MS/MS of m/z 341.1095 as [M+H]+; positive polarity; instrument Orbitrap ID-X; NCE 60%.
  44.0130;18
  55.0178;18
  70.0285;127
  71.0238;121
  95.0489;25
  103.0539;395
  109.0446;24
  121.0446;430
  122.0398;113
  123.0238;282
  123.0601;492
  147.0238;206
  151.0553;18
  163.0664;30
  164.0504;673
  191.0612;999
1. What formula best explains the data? C19H14F2N2O2
2. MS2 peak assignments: 191.0612 C10H8FN2O+, 163.0664 C9H8FN2+, 123.0601 C8H8F+, 123.0238 C7H4FO+, 121.0446 C8H6F+, 103.0539 C8H7+
3. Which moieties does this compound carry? ketone, benzene ring, pyrimidine, aryl fluoride
4. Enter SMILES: CC(C(=O)c1ccc(F)cc1)n1cnc(-c2ccc(F)cc2)cc1=O
